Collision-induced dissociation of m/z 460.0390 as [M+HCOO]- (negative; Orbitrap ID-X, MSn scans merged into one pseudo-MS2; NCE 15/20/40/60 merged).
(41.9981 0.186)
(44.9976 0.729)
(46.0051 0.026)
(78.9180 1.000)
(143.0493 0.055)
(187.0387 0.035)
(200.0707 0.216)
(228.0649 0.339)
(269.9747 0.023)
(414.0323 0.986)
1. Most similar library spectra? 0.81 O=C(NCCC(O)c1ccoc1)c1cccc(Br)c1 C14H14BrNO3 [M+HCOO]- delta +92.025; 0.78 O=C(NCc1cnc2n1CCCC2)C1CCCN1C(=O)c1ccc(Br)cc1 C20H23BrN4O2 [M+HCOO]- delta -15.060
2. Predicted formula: C20H18BrNO4
3. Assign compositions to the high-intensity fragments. 414.0323 C20H17BrNO4-, 228.0649 C13H10NO3-, 200.0707 C12H10NO2-, 78.9180 Br-, 41.9981 CNO-
4. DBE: 12
5. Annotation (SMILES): COc1ccc(Br)c(C(=O)NCC(O)c2ccc(-c3ccco3)cc2)c1
